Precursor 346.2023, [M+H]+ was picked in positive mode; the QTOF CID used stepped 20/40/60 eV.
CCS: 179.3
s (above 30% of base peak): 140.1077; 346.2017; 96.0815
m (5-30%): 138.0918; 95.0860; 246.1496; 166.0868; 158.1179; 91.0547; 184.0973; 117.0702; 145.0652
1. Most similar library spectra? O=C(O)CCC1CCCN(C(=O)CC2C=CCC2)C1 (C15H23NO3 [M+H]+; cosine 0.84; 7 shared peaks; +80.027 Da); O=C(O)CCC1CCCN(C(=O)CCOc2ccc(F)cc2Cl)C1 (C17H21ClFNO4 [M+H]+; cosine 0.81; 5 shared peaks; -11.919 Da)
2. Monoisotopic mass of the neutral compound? 345.1940
3. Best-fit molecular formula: C20H27NO4
4. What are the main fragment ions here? 246.1496 C15H20NO2+, 166.0868 C9H12NO2+, 158.1179 C8H16NO2+, 140.1077 C8H14NO+, 138.0918 C8H12NO+, 96.0815 C6H10N+, 95.0860 C7H11+, 91.0547 C7H7+
5. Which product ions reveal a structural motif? 91.0547 = benzyl/tropylium
6. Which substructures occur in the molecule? carboxylic acid, amide, benzene ring, piperidine
7. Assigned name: 3-[1-(2-phenyloxane-3-carbonyl)piperidin-3-yl]propanoic acid
8. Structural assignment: c1ccccc1C1OCCCC1C(=O)N1CCCC(CCC(=O)O)C1
